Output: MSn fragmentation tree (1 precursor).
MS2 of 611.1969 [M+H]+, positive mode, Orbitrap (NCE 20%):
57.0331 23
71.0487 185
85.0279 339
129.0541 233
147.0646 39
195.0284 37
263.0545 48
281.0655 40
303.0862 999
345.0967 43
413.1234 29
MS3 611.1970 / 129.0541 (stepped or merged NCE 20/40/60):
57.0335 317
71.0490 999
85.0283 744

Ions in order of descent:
C28H35O15+, minus C22H26O12 gives C6H9O3+
{"formula": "C28H34O15", "np_class": "Shikimates and Phenylpropanoids; Flavonoids; Flavanones", "name": "hesperidin", "smiles": "COc1ccc(C2CC(=O)c3c(O)cc(OC4OC(COC5OC(C)C(O)C(O)C5O)C(O)C(O)C4O)cc3O2)cc1O"}
